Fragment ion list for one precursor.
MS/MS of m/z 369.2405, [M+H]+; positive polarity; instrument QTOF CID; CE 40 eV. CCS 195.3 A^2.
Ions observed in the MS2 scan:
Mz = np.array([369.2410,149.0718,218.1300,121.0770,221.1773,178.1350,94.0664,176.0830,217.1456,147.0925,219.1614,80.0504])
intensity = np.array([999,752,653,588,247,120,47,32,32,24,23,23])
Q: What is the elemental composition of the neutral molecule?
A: C20H28N6O
Q: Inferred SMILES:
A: Cc1cc(N2CCN(C(=O)c3cn(C)nc3C3CC3)CC2)nc(C(C)C)n1
